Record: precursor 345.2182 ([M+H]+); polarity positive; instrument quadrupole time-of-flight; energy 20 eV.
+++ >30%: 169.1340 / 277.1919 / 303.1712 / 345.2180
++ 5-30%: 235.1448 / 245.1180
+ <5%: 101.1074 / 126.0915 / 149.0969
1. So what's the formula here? C20H28N2O3
2. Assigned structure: C(C(=O)N1CCCN(C(=O)C2CC2)CC1)c1cccc(OC(C)C)c1
